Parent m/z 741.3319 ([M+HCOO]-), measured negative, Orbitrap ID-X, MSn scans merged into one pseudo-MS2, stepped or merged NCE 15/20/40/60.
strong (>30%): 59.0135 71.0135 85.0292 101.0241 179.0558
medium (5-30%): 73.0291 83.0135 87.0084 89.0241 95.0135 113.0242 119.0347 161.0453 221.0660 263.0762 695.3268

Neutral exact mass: 696.3357
What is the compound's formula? C35H52O14
Which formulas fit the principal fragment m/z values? 101.0241 C4H5O3-, 71.0135 C3H3O2-, 59.0135 C2H3O2-
Q: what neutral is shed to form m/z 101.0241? C32H48O13
Identify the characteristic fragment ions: 113.0242 = hexuronic-acid or hexose ring fragment, 59.0135 = acetate or sugar cross-ring ion
What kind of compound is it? Steroids and steroid derivatives / Steroidal glycosides
Structure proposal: CC12CCC(OC3OC(CO)C(O)C(OC4OC(CO)C(O)C(O)C4O)C3O)CC1=CCC1C2CCC2(C)C(=C3COC(=O)C3)CCC12O
